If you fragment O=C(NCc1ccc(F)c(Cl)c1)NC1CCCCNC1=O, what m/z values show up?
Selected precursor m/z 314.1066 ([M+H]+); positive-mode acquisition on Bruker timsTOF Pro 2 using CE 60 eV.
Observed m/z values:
167.084:0.07 143.008:0.07(C7H5ClF+) 112.073:0.06 85.091:0.06 84.081:1.00(C5H10N+)
Collision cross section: 169.6
